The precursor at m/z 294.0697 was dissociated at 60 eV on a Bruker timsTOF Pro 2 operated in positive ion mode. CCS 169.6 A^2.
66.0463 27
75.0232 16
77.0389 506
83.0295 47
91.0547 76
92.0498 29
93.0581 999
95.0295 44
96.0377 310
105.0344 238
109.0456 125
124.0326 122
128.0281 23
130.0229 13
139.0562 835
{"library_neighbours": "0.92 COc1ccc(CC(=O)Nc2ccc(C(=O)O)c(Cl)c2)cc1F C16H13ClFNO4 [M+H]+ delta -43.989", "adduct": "[M+H]+", "formula": "C15H13ClFNO2", "diagnostic_ions": "109.0456 = fluorobenzyl, 91.0547 = benzyl/tropylium, 77.0389 = phenyl", "smiles": "COc1ccc(CC(=O)Nc2cccc(Cl)c2)cc1F"}
